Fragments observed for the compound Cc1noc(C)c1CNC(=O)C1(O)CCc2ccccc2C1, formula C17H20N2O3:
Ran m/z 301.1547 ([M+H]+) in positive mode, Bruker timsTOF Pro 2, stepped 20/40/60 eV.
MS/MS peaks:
INTENSE [above 30% of base peak]: [68.050 [C4H6N+],98.060 [C5H8NO+],110.061 [C6H8NO+],129.070 [C10H9+],131.086 [C10H11+],301.155 [C17H21N2O3+]]
MODERATE [5-30%]: [82.065 [C5H8N+],91.055 [C7H7+],127.055 [C10H7+],128.062 [C10H8+],153.066 [C7H9N2O2+],157.065 [C11H9O+]]
